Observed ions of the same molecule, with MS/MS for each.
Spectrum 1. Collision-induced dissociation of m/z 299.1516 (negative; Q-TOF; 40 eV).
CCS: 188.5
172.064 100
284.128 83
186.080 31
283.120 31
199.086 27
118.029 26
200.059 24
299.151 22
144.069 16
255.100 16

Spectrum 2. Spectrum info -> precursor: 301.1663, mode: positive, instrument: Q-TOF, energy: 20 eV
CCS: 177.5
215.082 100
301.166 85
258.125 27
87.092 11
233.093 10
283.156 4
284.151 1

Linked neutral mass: 300.1589 from 299.1516 as [M-H]-; 300.1590 from 301.1663 as [M+H]+
formula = C16H20N4O2
fragments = from the [M+H]+ precursor, 283.156 C16H19N4O+; 258.125 C14H16N3O2+; 215.082 C12H11N2O2+; 87.092 C4H11N2+
smiles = COc1cccc(-c2nc(C(=O)N3CCNCC3)c(C)[nH]2)c1
name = 1-[2-(3-methoxyphenyl)-5-methyl-1H-imidazole-4-carbonyl]piperazine
